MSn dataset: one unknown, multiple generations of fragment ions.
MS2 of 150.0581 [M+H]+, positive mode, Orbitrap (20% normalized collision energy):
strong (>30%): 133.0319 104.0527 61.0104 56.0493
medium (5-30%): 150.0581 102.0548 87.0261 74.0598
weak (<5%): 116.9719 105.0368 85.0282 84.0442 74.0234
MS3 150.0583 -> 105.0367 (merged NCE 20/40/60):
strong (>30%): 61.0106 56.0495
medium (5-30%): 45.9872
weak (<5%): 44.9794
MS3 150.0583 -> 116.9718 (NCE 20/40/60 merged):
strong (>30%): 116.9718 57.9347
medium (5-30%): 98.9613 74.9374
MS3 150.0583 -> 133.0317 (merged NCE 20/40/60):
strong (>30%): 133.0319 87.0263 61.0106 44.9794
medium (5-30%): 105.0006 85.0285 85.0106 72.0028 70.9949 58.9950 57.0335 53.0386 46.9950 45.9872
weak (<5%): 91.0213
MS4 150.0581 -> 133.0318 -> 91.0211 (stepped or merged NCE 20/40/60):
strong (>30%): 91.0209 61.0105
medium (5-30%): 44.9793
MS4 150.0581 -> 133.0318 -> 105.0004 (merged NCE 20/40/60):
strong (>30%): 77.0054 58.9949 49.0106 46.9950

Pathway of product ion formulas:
C5H12NO2S+ -(CH3NO)-> C4H9OS+
C5H12NO2S+ -(H3N)-> C5H9O2S+ -(C2H2O)-> C3H7OS+
C5H12NO2S+ -(H3N)-> C5H9O2S+ -(C2H4)-> C3H5O2S+
1. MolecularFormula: C5H11NO2S
2. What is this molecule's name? methionine
3. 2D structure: CSCCC(N)C(=O)O
